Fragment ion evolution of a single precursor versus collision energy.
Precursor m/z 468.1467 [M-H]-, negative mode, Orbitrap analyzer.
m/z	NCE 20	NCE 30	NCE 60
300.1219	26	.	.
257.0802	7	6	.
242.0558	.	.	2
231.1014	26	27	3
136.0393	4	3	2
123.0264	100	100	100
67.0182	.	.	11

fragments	300.1219 C17H18NO4-, 231.1014 C14H15O3-, 123.0264 C7H7S-
formula	C25H27NO6S
smiles	COc1ccc2c(C)c(CCC(=O)NC(CSCc3ccccc3)C(=O)O)c(=O)oc2c1C
name	EiM07-20368
